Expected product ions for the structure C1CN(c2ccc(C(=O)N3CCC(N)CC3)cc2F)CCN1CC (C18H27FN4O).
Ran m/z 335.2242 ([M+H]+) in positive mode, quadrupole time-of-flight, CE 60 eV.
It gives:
> 30 % | 164.0515 [C9H7FNO+],264.1515 [C14H19FN3O+],136.0562 [C8H7FN+],137.0629 [C8H8FN+]
5–30 % | 116.0500 [C8H6N+],109.0451 [C7H6F+],138.0714 [C8H9FN+],150.0354 [C8H5FNO+]
Collision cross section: 194.9
